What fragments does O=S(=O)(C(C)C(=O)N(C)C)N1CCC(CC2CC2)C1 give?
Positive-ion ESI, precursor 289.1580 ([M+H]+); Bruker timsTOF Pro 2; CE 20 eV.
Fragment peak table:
mz <- c(72.0815, 100.0763, 126.1281, 164.0382, 289.1591)
intensity <- c(15, 21, 43, 100, 7)
ann <- c("C4H10N+", "C5H10NO+", "C8H16N+", "C5H10NO3S+", "C13H25N2O3S+")
